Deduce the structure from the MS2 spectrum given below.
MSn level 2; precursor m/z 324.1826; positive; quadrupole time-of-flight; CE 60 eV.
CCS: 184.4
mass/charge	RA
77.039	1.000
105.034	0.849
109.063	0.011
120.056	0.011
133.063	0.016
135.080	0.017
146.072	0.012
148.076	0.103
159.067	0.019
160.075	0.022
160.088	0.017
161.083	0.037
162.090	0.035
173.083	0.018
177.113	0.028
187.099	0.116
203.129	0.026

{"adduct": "[M+H]+", "formula": "C18H21N5O", "smiles": "CCc1nnc(NCCNC(=O)c2ccccc2)c(C#N)c1CC"}
